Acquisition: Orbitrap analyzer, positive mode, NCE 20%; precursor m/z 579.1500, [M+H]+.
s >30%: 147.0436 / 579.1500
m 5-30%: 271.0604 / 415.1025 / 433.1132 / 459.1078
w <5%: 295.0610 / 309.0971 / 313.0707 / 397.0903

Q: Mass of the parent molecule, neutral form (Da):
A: 578.1424
Q: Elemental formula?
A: C30H26O12
Q: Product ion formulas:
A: 459.1078 C26H19O8+, 433.1132 C21H21O10+, 415.1025 C21H19O9+, 271.0604 C15H11O5+, 147.0436 C9H7O2+
Q: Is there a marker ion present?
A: 147.0436 = coumaroyl acylium
Q: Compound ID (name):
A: Vitexin 2''-O-p-coumarate
Q: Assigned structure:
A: c1cc(O)ccc1-c1cc(=O)c2c(O)cc(O)c(C3OC(CO)C(O)C(O)C3OC(=O)C=Cc3ccc(O)cc3)c2o1
